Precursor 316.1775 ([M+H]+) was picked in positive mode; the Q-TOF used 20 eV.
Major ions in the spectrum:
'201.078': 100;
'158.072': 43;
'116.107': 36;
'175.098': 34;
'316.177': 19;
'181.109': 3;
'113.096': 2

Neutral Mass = 315.1695
Precursor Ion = C16H22N5O2+
Fragments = 201.078 C10H9N4O+; 175.098 C9H11N4+; 158.072 C9H8N3+; 116.107 C6H14NO+
Formula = C16H21N5O2
Rdbe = 9
Groups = urea; pyridine; pyrazole
Smiles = O=C(NCc1cccnc1-n1cccn1)NCC1CCCOC1
